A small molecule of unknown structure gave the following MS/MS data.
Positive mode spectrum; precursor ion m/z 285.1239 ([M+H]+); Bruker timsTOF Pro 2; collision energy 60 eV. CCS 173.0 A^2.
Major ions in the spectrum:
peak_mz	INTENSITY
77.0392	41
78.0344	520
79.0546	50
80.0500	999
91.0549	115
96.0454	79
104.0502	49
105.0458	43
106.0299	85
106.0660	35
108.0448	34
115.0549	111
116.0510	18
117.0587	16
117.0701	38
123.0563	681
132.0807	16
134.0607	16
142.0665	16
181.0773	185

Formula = C16H16N2O3
Smiles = O=C(O)C(CC)(NC(=O)c1cccnc1)c1ccccc1
